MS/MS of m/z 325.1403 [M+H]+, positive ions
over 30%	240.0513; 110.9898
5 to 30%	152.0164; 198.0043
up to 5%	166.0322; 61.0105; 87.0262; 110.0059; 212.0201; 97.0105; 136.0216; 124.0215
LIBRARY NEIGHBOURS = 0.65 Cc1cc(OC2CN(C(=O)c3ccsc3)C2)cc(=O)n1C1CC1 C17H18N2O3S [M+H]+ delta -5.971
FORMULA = C16H24N2OS2
RDBE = 6
SMILES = O=C(c1cccs1)N1CCCSCC1CN1CCCCC1
INSTRUMENT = Orbitrap ID-X
COLLISION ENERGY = NCE 60%
